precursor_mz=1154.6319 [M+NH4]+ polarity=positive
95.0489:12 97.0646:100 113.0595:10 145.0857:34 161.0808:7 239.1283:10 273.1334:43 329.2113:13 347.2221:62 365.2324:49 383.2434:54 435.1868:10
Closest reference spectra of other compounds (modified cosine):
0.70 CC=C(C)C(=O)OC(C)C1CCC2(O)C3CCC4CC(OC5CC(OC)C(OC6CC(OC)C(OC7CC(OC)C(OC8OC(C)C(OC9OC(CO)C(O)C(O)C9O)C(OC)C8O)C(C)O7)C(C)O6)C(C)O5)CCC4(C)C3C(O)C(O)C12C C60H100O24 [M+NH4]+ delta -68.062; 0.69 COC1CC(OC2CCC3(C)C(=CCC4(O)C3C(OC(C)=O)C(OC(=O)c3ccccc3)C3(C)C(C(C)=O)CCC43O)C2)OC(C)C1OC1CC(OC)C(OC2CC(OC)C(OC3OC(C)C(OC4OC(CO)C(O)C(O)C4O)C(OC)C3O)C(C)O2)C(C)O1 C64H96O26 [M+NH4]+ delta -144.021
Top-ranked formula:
C55H92O24
Identify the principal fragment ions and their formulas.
435.1868 C19H31O11+, 383.2434 C21H35O6+, 365.2324 C21H33O5+, 347.2221 C21H31O4+, 329.2113 C21H29O3+, 239.1283 C13H19O4+
Key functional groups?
alcohol, methoxy, glycoside, steroid-type tetracycle
Q: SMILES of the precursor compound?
COC1CC(OC2CCC3(C)C(=CCC4(O)C3C(O)C(O)C3(C)C(C(C)O)CCC43O)C2)OC(C)C1OC1CC(OC)C(OC2CC(OC)C(OC3OC(C)C(OC4OC(CO)C(O)C(O)C4O)C(OC)C3O)C(C)O2)C(C)O1
It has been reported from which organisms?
Hoya carnosa
MS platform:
Orbitrap ID-X
Which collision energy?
NCE 15%
